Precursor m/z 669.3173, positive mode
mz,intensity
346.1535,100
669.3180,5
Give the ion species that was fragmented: [2M+Na]+. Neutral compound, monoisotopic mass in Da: 323.1634. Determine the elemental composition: C19H21N3O2. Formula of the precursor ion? C38H42N6NaO4+. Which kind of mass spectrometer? Bruker timsTOF Pro 2. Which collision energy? 20/40/60 eV combined. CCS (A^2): 277.4.
